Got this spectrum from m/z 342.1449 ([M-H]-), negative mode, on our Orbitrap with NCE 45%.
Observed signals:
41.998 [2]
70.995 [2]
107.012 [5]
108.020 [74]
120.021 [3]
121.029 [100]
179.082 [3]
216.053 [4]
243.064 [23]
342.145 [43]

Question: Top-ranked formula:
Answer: C18H21N3O4
Question: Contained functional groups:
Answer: ester, amide, methoxy, benzene ring, pyrazole
Question: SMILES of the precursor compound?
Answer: COC(=O)c1ccc(C(=O)Nc2cnn(CC3CCCCO3)c2)cc1
